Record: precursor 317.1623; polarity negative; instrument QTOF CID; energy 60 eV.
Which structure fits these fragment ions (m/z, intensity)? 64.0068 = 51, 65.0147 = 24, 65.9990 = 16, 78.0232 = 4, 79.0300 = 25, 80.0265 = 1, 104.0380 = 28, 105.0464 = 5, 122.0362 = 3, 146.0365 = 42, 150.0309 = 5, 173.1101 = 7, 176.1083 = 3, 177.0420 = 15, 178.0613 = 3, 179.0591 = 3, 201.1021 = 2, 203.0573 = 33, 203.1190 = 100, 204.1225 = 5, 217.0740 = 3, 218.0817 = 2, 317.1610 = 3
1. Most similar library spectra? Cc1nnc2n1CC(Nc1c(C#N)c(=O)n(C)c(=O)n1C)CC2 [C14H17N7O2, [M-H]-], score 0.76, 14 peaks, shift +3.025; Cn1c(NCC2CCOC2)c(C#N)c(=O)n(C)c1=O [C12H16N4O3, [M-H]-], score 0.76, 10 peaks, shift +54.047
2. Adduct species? [M-H]-
3. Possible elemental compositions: C16H22N4O3 (+1.2 ppm), C11H25F3N4OS (-1.7 ppm), C14H27N2O4P (-4.0 ppm); 24 CHNOPSFCl formulas within 10 ppm
4. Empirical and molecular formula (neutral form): C16H22N4O3
5. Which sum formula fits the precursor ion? C16H21N4O3-
6. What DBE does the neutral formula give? 8
7. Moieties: nitrile; pyrimidine
8. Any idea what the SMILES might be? Cn1c(NC2CCCC23CCOCC3)c(C#N)c(=O)n(C)c1=O
